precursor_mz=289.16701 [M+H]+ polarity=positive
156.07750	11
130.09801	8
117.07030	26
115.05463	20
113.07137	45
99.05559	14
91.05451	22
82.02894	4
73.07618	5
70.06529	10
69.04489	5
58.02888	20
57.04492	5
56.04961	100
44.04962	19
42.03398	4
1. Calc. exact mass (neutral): 288.1586
2. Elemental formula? C15H20N4O2
3. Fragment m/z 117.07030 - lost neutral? C6H12N4O2
4. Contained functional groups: urea, benzene ring
5. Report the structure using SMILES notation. CNC(=O)NC1CN(C(=O)NC2CC2c2ccccc2)C1
6. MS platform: Orbitrap ID-X
7. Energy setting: 60% (normalized)
